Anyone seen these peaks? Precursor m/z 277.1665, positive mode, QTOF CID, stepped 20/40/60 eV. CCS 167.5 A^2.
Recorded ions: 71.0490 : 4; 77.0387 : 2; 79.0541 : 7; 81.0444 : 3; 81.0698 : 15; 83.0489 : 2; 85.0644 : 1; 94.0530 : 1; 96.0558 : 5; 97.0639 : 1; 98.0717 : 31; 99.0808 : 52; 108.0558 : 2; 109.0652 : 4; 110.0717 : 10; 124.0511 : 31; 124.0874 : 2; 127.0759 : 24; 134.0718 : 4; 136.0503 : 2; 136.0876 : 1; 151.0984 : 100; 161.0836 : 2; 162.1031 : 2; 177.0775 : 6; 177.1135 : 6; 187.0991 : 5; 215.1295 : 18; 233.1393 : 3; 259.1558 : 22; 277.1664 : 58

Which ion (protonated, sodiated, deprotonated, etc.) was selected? [M+H]+. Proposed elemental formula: C14H20N4O2. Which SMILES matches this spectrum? Cc1cc(NC(=O)C2CCCOC2C)nn1CCC#N.
